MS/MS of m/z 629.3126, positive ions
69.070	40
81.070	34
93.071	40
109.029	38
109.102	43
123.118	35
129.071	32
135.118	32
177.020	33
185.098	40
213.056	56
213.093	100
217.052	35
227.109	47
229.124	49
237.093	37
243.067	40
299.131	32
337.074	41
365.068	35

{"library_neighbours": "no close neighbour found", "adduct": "[M+H]+", "candidate_formulas": "C38H44O8 (+2.7 ppm), C29H54FO7PS2 (+3.3 ppm), C22H49ClF3N8O3PS (+4.2 ppm), C34H46F2N4OS2 (-4.4 ppm), C36H44N4O4S (-4.8 ppm); 289 CHNOPSFCl formulas within 5 ppm", "formula": "C38H44O8", "fragments": "243.067 C14H11O4+, 229.124 C15H17O2+, 227.109 C15H15O2+, 213.093 C14H13O2+, 213.056 C13H9O3+, 109.102 C8H13+, 93.071 C7H9+, 69.070 C5H9+", "class": "Organoheterocyclic compounds > Benzopyrans", "np_class": "Terpenoids / Meroterpenoids", "name": "Gambogellic Acid", "smiles": "C=C(C)C1CCC2(C)CC1c1c(O)c3c(c(CC=C(C)C)c1O2)OC12C(=CC4CC1C(C)(C)OC2(CC=C(C)C(=O)O)C4=O)C3=O", "main_family": "Clusiaceae", "instrument": "Orbitrap ID-X", "collision_energy": "60% (normalized)"}
